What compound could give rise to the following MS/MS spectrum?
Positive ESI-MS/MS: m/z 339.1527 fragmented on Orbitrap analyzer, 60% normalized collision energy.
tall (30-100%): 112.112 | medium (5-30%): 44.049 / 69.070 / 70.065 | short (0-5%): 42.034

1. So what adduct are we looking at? [M+H]+
2. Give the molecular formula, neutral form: C20H22N2OS
3. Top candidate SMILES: CC1CCN(CC(=O)N2c3ccccc3Sc3ccccc32)CC1
